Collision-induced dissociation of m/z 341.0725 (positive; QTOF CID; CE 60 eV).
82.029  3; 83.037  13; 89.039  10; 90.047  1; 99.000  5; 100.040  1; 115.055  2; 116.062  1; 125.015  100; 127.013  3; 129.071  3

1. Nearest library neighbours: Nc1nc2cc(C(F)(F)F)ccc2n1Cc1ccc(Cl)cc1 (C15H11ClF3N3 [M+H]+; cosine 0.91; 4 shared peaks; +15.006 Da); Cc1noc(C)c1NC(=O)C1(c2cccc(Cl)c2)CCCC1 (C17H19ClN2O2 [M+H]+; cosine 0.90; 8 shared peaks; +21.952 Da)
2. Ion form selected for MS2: [M+H]+
3. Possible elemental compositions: C15H17ClN2O3S (+1.1 ppm), C16H12F4N2S (-1.5 ppm), C18H10F2N2O3 (-2.1 ppm), C12H15ClF2N2O5 (+4.3 ppm), C13H13F5N2OS (-4.9 ppm); 116 CHNOPSFCl formulas within 10 ppm
4. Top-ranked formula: C15H17ClN2O3S
5. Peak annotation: 125.015 C7H6Cl+; 89.039 C7H5+; 83.037 C4H5NO+
6. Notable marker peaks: 125.015 = chlorobenzyl
7. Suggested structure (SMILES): O=S(=O)(Cc1ccno1)NC(c1ccc(Cl)cc1)C1CCC1
8. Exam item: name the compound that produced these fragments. N-[(4-chlorophenyl)(cyclobutyl)methyl]-1-(1,2-oxazol-5-yl)methanesulfonamide
